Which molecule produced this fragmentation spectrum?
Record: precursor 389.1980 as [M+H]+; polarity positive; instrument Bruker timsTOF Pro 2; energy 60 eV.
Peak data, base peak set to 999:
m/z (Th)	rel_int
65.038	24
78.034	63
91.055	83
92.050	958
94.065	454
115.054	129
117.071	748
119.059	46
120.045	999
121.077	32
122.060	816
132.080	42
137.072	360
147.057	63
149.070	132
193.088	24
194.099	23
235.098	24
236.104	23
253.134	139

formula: C23H24N4O2
smiles: Cc1ccc(C(=O)NCc2ccc(C(C)NC(=O)c3ccc(C)nc3)cc2)cn1
